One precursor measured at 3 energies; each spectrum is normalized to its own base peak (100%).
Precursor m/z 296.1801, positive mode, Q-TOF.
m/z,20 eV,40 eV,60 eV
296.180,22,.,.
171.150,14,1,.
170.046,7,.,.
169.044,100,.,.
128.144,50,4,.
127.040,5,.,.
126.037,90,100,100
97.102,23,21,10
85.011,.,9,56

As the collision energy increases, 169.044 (C7H9N2OS+) gives way to 126.037 (C6H8NS+) as the dominant ion.
adduct: [M+H]+
fragments: 171.150 C9H19N2O+; 169.044 C7H9N2OS+; 128.144 C8H18N+; 126.037 C6H8NS+; 97.102 C7H13+
formula: C15H25N3OS
smiles: Cc1nc(C(C)NC(=O)N(C)C2CCC(C)CC2)cs1
